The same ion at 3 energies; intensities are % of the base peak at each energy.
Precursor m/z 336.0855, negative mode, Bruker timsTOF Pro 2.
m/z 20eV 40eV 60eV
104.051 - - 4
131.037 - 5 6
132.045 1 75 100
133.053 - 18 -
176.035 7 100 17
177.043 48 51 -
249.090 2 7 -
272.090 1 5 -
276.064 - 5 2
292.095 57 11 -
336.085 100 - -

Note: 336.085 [C17H13F3NO3-] is the top peak at low CE, replaced by 132.045 [C8H6NO-] once the energy is high.
adduct	[M-H]-
fragments	292.095 C16H13F3NO-; 177.043 C9H7NO3-; 176.035 C9H6NO3-; 133.053 C8H7NO-; 132.045 C8H6NO-
formula	C17H14F3NO3
smiles	O=C(OCc1cccc(C(F)(F)F)c1)c1cc2c([nH]c1=O)CCC2
name	[3-(trifluoromethyl)phenyl]methyl 2-oxo-1H,2H,5H,6H,7H-cyclopenta[b]pyridine-3-carboxylate
